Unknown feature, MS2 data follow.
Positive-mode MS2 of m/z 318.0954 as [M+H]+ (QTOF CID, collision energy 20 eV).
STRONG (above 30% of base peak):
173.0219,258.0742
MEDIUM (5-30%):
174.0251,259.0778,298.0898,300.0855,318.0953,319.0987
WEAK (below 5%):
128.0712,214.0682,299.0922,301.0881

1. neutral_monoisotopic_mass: 317.0875
2. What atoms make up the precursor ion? C14H15F3NO4+
3. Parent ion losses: H2O (water) to 300.0855, FH (hydrogen fluoride) to 298.0898, C2H4O2 (acetic acid) to 258.0742
4. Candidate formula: C14H14F3NO4
5. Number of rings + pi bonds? 7
6. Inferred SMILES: O=C(O)CC1CN(C(=O)c2ccccc2C(F)(F)F)CCO1
